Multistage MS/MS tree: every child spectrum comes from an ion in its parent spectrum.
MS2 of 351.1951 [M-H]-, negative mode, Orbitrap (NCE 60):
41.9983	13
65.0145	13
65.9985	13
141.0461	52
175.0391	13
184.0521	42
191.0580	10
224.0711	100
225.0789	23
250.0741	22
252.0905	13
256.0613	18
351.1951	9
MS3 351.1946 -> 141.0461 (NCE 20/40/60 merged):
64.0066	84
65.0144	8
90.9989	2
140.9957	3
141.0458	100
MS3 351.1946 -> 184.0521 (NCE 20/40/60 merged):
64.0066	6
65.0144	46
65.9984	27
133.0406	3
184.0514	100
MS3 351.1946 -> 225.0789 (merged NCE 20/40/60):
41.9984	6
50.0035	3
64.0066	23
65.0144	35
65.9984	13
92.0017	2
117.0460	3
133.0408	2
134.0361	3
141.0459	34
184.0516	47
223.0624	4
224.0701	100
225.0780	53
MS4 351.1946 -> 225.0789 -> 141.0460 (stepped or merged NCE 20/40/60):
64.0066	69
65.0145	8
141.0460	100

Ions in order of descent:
C19H23N6O- -(C7H14N2)-> C12H9N4O-
Candidate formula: C19H24N6O. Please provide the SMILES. CCN1CCN(Cc2nc3c(cnn3-c3ccccc3)c(=O)[nH]2)CC1C.
